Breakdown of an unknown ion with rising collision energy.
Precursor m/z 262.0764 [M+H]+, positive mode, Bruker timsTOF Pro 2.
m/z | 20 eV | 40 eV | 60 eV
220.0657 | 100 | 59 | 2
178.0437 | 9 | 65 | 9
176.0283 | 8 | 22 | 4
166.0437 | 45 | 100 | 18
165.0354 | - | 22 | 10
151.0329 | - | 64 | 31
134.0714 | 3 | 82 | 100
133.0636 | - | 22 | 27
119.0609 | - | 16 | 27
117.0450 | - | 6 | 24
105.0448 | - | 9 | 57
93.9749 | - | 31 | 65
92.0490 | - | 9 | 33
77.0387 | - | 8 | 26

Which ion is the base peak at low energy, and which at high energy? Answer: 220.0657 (C9H10N5S+) and 134.0714 (C7H8N3+), respectively.
FRAGMENTS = 220.0657 C9H10N5S+; 178.0437 C8H8N3S+; 176.0283 C8H6N3S+; 166.0437 C7H8N3S+; 151.0329 C7H7N2S+; 134.0714 C7H8N3+; 117.0450 C7H5N2+; 105.0448 C6H5N2+
FORMULA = C11H11N5OS
SMILES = Cc1nc(CSc2nnc(C)c(C)c2C#N)no1
